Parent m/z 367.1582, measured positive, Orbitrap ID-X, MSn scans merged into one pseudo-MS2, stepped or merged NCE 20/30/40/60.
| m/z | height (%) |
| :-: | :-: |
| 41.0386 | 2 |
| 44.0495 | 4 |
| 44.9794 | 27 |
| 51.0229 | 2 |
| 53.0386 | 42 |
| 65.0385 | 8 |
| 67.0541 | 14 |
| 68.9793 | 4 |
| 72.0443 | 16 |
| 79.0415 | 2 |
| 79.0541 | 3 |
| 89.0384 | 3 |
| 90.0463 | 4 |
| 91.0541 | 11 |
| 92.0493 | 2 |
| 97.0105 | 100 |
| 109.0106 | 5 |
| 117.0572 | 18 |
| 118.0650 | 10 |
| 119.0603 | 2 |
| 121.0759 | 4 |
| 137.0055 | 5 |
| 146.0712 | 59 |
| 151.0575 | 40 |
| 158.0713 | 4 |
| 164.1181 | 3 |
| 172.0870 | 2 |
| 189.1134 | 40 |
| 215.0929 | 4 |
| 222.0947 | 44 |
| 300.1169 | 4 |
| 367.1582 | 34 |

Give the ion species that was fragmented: [M+H]+
Formulas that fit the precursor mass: C9H22ClF3N8O2 (+0.8 ppm), C16H27FO6S (-0.9 ppm), C20H22N4OS (-1.4 ppm), C13H24F5N2O2P (+3.7 ppm), C17H29ClFO3P (-4.8 ppm); 40 CHNOPSFCl formulas within 5 ppm
Neutral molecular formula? C20H22N4OS
Q: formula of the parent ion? C20H23N4OS+
Connectivity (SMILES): O=C(NCCn1cc(-c2cccnc2)cn1)C1(c2cccs2)CCCC1
